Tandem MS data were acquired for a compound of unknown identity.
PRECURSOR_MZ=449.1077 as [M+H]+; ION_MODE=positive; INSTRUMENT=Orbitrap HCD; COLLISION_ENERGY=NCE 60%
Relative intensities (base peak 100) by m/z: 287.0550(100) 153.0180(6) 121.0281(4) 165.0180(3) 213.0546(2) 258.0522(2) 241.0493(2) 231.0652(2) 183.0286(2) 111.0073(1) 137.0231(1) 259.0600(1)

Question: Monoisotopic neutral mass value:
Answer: 448.1006
Question: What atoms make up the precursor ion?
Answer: C21H21O11+
Question: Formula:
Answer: C21H20O11
Question: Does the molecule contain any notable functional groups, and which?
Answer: phenol, alcohol, glycoside, benzene ring
Question: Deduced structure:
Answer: O=c1c(O)c(-c2ccc(O)cc2)oc2cc(OC3OC(CO)C(O)C(O)C3O)cc(O)c12
